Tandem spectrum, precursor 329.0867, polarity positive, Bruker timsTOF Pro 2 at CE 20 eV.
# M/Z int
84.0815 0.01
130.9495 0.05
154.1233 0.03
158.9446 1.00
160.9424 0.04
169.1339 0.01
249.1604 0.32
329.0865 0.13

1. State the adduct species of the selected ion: [M+H]+
2. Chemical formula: C14H21BrN2O2
3. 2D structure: CC(C)C(=O)NC1CCCN(Cc2ccc(Br)o2)C1
4. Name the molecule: N-{1-[(5-bromofuran-2-yl)methyl]piperidin-3-yl}-2-methylpropanamide
